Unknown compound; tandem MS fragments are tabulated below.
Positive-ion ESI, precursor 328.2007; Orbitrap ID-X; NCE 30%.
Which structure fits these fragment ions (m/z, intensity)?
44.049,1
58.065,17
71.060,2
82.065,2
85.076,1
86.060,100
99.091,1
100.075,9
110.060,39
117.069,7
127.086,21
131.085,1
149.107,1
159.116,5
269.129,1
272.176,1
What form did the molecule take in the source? [M+H]+. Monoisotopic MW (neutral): 327.1947. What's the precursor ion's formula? C19H26N3O2+. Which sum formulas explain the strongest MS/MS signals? 159.116 C12H15+; 127.086 C6H11N2O+; 117.069 C9H9+; 110.060 C6H8NO+; 100.075 C5H10NO+; 86.060 C4H8NO+; 58.065 C3H8N+. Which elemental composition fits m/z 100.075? C5H10NO+. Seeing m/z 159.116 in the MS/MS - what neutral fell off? C7H11N3O2. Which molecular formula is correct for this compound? C19H25N3O2. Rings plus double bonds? 9. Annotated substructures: urea; benzene ring. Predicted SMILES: CCc1onc(C)c1NC(=O)NCC1CCc2ccccc2CC1.
